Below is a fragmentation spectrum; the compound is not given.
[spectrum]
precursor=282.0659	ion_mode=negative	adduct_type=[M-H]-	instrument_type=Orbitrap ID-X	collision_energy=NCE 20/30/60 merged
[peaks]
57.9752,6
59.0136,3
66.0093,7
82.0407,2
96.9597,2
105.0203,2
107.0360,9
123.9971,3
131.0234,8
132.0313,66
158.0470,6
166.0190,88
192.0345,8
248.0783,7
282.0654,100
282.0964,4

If [M-H]- is correct, the neutral compound is 282.0659 + 1.0073 = 283.0732 Da.
My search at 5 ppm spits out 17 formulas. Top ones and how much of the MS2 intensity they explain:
C11H6FN9 +0.6 ppm, 46%
C7H11F2N5O5 +1.2 ppm, 55%
C10H13N5O3S -2.6 ppm, 99%
C12H14ClN3O3 +2.9 ppm, 50%
C8H7F2N9O -3.5 ppm, 46%
No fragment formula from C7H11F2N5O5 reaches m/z 248.0783, yet C10H13N5O3S explains it as C10H10N5O3-.
Formula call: C10H13N5O3S | -2.6 ppm | RDBE 7
Observed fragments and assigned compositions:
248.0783 C10H10N5O3-, loss of hydrogen sulfide (H2S)
192.0345 C7H6N5S-, loss of C3H6O3
166.0190 C5H4N5S-, loss of C5H8O3
158.0470 C7H4N5-, loss of C3H8O3S
132.0313 C5H2N5-, loss of C5H10O3S
131.0234 C5HN5-, loss of C5H11O3S
We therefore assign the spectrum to n1c(N)nc2c(ncn2C2CC(O)C(CO)O2)c1S, a compound of formula C10H13N5O3S.
This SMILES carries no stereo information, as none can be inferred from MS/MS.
